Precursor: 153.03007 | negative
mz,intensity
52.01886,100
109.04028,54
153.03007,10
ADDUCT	[M-H]-
NEUTRAL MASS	154.0378
CANDIDATE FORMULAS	C4H8F2N2S (-1.8 ppm), C6H6N2O3 (-3.2 ppm)
FORMULA	C6H6N2O3
SMILES	Cn1nc(C(=O)O)ccc1=O
INSTRUMENT	Orbitrap ID-X, MSn scans merged into one pseudo-MS2
COLLISION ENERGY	stepped or merged NCE 15/20/40/60
